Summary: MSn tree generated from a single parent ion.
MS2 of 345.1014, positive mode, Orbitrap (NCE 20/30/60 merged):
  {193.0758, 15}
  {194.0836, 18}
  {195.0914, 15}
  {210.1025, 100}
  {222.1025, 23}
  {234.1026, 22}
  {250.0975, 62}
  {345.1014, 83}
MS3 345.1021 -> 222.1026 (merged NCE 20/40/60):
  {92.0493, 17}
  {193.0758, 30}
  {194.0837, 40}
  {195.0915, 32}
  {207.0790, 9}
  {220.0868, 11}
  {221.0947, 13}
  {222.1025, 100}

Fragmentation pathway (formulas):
C16H17N4O3S+ -(C2H5NO3S)-> C14H12N3+
- Adduct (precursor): [M+H]+
- Empirical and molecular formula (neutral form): C16H16N4O3S
- Canonical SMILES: CNS(=O)(=O)CC(=O)Nc1ccc(-n2ncc3ccccc32)cc1
